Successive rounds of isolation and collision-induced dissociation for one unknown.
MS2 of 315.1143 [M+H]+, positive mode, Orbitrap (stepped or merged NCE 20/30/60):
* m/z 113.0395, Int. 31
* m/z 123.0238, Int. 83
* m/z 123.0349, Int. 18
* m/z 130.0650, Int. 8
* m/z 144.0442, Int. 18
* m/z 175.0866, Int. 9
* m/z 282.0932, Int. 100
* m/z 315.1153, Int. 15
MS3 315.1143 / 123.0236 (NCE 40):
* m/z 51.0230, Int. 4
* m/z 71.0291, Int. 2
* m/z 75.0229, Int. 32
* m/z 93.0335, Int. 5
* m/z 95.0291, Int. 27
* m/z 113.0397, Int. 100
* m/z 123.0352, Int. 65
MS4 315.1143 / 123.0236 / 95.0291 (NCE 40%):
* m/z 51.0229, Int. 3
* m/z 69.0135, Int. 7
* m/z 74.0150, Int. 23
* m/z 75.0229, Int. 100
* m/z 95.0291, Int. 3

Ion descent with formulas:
C17H16FN2O3+, minus C10H12N2O2 gives C7H4FO+, minus CO gives C6H4F+
What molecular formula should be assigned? C17H15FN2O3. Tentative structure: Cn1cc(C=CC(=O)c2cccc(F)c2)cc1C=CC(=O)NO.
